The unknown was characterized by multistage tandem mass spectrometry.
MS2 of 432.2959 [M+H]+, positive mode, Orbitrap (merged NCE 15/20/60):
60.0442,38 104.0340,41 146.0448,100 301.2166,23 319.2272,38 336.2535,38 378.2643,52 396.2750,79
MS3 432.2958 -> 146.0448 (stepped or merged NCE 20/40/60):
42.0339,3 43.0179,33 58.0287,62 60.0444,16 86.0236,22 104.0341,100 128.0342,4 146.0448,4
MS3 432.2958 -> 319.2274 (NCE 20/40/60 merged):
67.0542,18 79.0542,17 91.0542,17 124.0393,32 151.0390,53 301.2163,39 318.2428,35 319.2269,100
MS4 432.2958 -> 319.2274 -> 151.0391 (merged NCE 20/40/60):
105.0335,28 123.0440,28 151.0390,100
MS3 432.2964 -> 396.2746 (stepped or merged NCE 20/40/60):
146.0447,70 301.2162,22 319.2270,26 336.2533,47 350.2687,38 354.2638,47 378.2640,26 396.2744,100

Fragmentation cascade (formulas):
C22H42NO7+ -(C17H34O3)-> C5H8NO4+
C22H42NO7+ -(C2H11NO4)-> C20H31O3+ -(C12H24)-> C8H7O3+
C22H42NO7+ -(H4O2)-> C22H38NO5+
Q: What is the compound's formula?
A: C22H41NO7
Q: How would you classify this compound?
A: Fatty acids and conjugates
Q: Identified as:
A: Fumifungin
Q: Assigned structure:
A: CCCCCCC(O)CCCCCCC=CC(O)C(OC(C)=O)C(O)C(N)C(=O)O
Q: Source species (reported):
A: Aspergillus fumigatus
